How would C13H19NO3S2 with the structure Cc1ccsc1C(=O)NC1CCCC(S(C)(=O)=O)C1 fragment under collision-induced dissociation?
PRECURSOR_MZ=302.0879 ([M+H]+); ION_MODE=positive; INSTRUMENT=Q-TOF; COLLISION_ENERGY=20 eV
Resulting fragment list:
{(81.070,3) [C6H9+], (99.027,3) [C5H7S+], (125.006,96) [C6H5OS+], (142.033,16) [C6H8NOS+], (161.064,4) [C7H13O2S+], (204.071,2) [C8H14NO3S+], (222.096,96) [C12H16NOS+], (302.089,100) [C13H20NO3S2+]}
Collision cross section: 165.3
